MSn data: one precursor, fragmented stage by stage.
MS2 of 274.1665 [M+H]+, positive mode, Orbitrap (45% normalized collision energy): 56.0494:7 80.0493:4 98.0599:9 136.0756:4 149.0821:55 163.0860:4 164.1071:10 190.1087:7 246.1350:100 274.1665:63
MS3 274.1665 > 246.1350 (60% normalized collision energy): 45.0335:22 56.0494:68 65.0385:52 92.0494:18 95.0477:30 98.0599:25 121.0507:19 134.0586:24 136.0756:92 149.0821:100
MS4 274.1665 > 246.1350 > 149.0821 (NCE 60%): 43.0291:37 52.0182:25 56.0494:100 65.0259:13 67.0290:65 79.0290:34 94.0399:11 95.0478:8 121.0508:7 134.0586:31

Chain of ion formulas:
C14H20N5O+ -(C2H4)-> C12H16N5O+ -(C5H7NO)-> C7H9N4+
1. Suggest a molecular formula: C14H19N5O
2. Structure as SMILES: CCc1nnc2ccc(N3CCOC4(CCC4)C3)nn12
